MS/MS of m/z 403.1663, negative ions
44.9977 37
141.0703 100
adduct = [M+HCOO]-
neutral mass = 358.1681
formula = C23H22N2O2
rdbe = 14
smiles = O=C(Cc1cccc2ccccc12)Nc1cccc(N2CCCCC2=O)c1
instrument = Orbitrap ID-X
collision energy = 60% (normalized)
